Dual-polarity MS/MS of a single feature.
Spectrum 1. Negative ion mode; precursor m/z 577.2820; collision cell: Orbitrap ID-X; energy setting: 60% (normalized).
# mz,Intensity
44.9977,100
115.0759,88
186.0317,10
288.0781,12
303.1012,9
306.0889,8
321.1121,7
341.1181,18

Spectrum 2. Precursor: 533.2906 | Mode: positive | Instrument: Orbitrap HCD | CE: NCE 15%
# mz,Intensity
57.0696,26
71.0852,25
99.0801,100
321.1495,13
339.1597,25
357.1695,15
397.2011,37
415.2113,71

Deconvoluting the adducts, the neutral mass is 532.2838 from 577.2820 as [M+HCOO]-; 532.2833 from 533.2906 as [M+H]+.
Elemental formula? C30H41FO7. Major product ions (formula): from the [M+HCOO]- precursor, 115.0759 C6H11O2-, 44.9977 CHO2-. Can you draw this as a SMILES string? CC(C)(C)CC(=O)OCC(=O)C12OC(C)(C)OC1CC1C3CCC4=CC(=O)C=CC4(C)C3(F)C(O)CC12C. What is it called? Triamcinolone hexacetonide.
